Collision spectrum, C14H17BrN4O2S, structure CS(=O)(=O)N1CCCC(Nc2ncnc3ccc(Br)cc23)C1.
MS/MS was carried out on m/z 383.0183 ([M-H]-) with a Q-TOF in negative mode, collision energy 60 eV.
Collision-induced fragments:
{"msms": [[78.9187, 100.0], [78.9734, 9.8], [93.9968, 24.6], [194.9558, 3.5], [221.9677, 7.5], [305.0424, 7.7]]}
Ion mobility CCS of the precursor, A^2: 177.6
